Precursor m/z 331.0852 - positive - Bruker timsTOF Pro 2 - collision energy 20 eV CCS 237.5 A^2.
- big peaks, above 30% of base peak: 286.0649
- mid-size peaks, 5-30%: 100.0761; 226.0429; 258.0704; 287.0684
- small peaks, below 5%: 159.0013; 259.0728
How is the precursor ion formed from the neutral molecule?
[M+H]+
What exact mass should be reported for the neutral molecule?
330.0783
Best-fit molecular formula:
C14H16ClFN2O4
Calculated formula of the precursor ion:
C14H17ClFN2O4+
Assign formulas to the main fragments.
286.0649 C13H14ClFNO3+, 258.0704 C12H14ClFNO2+, 226.0429 C11H10ClFNO+, 159.0013 C7H5ClFO+, 100.0761 C5H10NO+
Inferred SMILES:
COC1CC(C(N)=O)N(C(=O)COc2ccc(F)c(Cl)c2)C1
